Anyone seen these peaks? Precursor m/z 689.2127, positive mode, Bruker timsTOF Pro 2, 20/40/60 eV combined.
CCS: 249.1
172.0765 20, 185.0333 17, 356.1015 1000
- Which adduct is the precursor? [2M+Na]+
- Provide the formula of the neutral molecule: C19H15N3O3
- Functional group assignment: benzene ring
- Which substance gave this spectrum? 4-[(5-methyl-2-phenyl-1,3-oxazol-4-yl)methyl]-3-phenyl-4,5-dihydro-1,2,4-oxadiazol-5-one
- Enter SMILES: Cc1oc(-c2ccccc2)nc1Cn1c(-c2ccccc2)noc1=O
